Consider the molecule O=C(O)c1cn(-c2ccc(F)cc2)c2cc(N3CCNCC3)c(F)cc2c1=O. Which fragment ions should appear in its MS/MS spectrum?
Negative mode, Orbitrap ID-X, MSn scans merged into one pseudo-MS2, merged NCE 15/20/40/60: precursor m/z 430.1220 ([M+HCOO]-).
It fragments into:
{"moz": [44.998, 236.051, 268.057, 269.052, 295.068, 340.125, 384.115],
 "int": [999, 34, 24, 26, 73, 151, 74],
 "assignment": ["CHO2-", "", "", "", "", "C19H16F2N3O-", "C20H16F2N3O3-"]}
